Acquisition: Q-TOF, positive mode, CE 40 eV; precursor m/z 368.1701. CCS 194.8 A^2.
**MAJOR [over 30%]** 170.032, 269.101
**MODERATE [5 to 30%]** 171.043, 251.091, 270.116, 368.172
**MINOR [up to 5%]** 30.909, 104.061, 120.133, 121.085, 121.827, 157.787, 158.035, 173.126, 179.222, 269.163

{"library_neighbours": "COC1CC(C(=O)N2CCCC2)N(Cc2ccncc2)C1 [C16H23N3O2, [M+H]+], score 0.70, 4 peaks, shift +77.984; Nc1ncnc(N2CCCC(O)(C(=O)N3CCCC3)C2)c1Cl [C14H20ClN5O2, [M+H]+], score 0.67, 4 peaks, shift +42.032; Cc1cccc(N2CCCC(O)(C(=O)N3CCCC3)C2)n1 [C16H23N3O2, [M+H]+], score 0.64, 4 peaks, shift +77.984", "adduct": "[M+Na]+", "formula": "C17H23N5O3", "precursor_ion": "C17H23N5NaO3+", "fragments": "269.101 C12H14N4NaO2+, 251.091 C12H12N4NaO+, 170.032 C7H5N3NaO+, 158.035 C8H4N3O+", "smiles": "O=C(N1CCCC1)C1(O)CCCN(Cc2cc(=O)n3nccc3[nH]2)C1"}
